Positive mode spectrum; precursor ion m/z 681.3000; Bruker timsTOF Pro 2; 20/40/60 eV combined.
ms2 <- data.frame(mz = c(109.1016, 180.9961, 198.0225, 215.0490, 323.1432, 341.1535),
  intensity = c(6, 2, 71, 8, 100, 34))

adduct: [2M+H]+
formula: C16H24N2O4S
rdbe: 6
smiles: Cc1c(C(=O)NCC2(O)CCCCCC2)cccc1S(N)(=O)=O
